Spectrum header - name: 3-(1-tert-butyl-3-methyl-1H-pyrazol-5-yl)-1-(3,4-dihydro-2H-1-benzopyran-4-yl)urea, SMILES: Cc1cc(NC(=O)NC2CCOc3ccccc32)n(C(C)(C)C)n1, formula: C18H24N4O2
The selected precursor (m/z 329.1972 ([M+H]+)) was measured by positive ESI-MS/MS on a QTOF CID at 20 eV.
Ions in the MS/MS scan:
tall (30-100%): 133.0654 [C9H9O+], 141.0779 [C5H9N4O+]. medium (5-30%): 124.0514 [C5H6N3O+]. short (0-5%): 105.0705 [C8H9+].
